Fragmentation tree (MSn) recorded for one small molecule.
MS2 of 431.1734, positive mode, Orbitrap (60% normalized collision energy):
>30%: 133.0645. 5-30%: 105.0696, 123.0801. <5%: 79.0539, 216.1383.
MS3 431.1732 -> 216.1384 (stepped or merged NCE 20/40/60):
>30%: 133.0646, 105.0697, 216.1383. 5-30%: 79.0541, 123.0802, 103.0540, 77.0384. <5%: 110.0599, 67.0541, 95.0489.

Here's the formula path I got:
C23H28ClN2O4+ -(C9H10ClNO3)-> C14H18NO+
{"adduct": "[M+H]+", "formula": "C23H27ClN2O4", "smiles": "COc1cc(OC)c(NC(=O)C2CCCN(C(=O)c3cc(C)cc(C)c3)C2)cc1Cl", "name": "N-(5-chloro-2,4-dimethoxyphenyl)-1-(3,5-dimethylbenzoyl)piperidine-3-carboxamide"}
